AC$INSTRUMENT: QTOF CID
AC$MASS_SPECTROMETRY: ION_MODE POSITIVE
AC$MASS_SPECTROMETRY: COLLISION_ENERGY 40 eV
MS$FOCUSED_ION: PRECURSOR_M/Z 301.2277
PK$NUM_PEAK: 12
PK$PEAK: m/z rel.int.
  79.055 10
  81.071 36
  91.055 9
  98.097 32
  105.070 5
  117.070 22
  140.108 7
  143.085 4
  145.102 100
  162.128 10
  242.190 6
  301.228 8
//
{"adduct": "[M+H]+", "formula": "C19H28N2O", "smiles": "CC(=O)NC1CCC(NCC2CCc3ccccc3C2)CC1"}
